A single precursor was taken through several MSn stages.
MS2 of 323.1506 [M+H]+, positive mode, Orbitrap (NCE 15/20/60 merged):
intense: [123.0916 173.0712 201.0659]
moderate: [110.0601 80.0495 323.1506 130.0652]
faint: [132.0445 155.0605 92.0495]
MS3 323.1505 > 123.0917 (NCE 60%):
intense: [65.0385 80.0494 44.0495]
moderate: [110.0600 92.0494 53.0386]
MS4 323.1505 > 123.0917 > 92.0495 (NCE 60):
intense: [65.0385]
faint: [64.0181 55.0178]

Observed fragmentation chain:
C18H19N4O2+ -(C11H8N2O2)-> C7H11N2+ -(CH5N)-> C6H6N+
{"formula": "C18H18N4O2", "smiles": "CN(Cc1ccccn1)C(=O)CCc1nc2ccccc2c(=O)[nH]1"}
